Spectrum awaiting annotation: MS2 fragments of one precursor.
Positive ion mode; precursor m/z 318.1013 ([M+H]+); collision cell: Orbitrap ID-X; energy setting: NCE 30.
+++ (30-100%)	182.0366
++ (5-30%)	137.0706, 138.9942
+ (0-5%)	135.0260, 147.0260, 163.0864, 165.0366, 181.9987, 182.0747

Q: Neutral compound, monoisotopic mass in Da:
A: 317.0931
Q: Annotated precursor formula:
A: C16H17ClN3O2+
Q: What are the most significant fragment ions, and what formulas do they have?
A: 182.0366 C9H9ClNO+, 138.9942 C7H4ClO+, 137.0706 C7H9N2O+
Q: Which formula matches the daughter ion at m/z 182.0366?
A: C9H9ClNO+
Q: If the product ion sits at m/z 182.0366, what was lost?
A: C7H8N2O
Q: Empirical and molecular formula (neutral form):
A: C16H16ClN3O2
Q: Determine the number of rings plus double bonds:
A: 10
Q: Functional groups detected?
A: amide, benzene ring, pyrimidine, aryl chloride
Q: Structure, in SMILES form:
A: O=C(NCCn1cnc(C2CC2)cc1=O)c1ccc(Cl)cc1
